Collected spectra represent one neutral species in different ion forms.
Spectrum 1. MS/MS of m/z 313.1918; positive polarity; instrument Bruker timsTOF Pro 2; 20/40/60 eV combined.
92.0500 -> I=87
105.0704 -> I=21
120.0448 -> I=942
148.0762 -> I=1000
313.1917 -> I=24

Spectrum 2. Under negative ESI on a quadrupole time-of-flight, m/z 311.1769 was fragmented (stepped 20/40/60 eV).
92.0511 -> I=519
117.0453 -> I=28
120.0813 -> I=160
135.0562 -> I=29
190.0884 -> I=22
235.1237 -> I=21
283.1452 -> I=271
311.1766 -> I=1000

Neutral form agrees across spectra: 312.1845 from 313.1918 as [M+H]+; 312.1842 from 311.1769 as [M-H]-.
{"formula": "C19H24N2O2", "fragments": "from the [M+H]+ precursor, 148.0762 C9H10NO+; 120.0448 C7H6NO+; 92.0500 C6H6N+", "smiles": "Cc1cccc(CC(CO)NC(=O)c2cc[nH]c2C2CCC2)c1", "name": "2-cyclobutyl-N-[1-hydroxy-3-(3-methylphenyl)propan-2-yl]-1H-pyrrole-3-carboxamide"}
